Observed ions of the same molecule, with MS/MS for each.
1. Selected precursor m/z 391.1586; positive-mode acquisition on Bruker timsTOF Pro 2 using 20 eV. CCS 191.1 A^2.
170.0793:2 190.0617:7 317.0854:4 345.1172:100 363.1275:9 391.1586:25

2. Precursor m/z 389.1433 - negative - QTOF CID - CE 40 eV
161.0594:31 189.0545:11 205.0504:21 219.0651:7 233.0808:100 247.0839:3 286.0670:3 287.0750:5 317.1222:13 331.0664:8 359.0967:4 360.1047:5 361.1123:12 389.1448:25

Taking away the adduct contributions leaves 390.1513 from 391.1586 as [M+H]+; 390.1506 from 389.1433 as [M-H]-.
{"formula": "C19H20F2N4O3", "fragments": "from the [M+H]+ precursor, 363.1275 C17H17F2N4O3+, 345.1172 C17H15F2N4O2+, 317.0854 C15H11F2N4O2+, 190.0617 C9H8N3O2+", "smiles": "CCOC(=O)c1c(C)nn2c(=O)cc(CN(CC)c3ccc(F)c(F)c3)[nH]c12"}
